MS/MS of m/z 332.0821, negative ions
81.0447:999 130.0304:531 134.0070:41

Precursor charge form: [M-H]-. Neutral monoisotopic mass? 333.0896. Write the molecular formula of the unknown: C14H15N5O3S. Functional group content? ester; amide; methoxy; thioether; benzene ring. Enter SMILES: COC(=O)c1cccc(NC(=O)CSc2nnnn2C2CC2)c1. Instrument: Bruker timsTOF Pro 2. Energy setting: 60 eV. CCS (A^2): 188.4.
